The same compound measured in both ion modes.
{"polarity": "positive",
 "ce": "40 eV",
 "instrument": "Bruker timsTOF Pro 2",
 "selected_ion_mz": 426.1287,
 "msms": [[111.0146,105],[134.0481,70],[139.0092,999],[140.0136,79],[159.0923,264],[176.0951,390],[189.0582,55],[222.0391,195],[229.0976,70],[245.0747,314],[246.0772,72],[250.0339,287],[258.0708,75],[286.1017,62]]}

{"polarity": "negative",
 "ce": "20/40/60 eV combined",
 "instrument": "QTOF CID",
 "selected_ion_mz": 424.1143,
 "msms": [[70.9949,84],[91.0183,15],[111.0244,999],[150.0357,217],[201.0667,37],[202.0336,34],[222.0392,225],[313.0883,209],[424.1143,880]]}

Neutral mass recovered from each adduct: 425.1214 from 426.1287 as [M+H]+; 425.1216 from 424.1143 as [M-H]-.
Q: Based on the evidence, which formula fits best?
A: C22H20FN3O3S
Q: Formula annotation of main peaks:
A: from the [M+H]+ precursor, 250.0339 C12H9FNO2S+, 222.0391 C11H9FNOS+, 139.0092 C6H5NOS+
Q: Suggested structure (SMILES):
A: Cc1nc(COc2ccc(F)cc2)sc1C(=O)Nc1ccccc1N1CCCC1=O
Q: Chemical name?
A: 2-[(4-fluorophenoxy)methyl]-4-methyl-N-[2-(2-oxopyrrolidin-1-yl)phenyl]-1,3-thiazole-5-carboxamide
